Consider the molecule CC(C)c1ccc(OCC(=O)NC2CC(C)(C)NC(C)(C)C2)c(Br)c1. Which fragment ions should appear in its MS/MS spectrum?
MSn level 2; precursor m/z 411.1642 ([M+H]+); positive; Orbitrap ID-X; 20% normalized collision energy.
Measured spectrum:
ABUNDANT [>30%]: 58.065, 411.165, 123.116, 338.075 | LESS ABUNDANT [5-30%]: 140.143, 394.138 | LOW ABUNDANCE [<5%]: 272.028
